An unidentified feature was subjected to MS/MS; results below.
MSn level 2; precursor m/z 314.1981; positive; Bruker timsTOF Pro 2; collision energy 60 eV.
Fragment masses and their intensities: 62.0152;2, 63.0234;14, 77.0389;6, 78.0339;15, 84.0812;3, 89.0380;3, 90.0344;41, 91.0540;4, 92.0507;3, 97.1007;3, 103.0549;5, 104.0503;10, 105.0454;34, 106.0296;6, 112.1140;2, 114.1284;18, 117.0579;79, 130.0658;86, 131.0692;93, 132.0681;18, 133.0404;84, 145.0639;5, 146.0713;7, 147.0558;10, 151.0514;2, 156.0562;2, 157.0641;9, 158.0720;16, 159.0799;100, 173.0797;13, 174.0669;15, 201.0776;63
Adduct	[M+H]+
Neutral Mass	313.1903
Precursor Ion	C17H24N5O+
Fragments	201.0776 C10H9N4O+, 174.0669 C9H8N3O+, 158.0720 C9H8N3+, 133.0404 C7H5N2O+, 114.1284 C7H16N+, 105.0454 C6H5N2+, 90.0344 C6H4N+, 78.0339 C5H4N+
Formula	C17H23N5O
Rdbe	9
Groups	urea, pyridine, piperidine, pyrazole
Smiles	CCC1CCCN(C(=O)NCc2ccnc(-n3cccn3)c2)C1
Name	3-ethyl-N-{[2-(1H-pyrazol-1-yl)pyridin-4-yl]methyl}piperidine-1-carboxamide
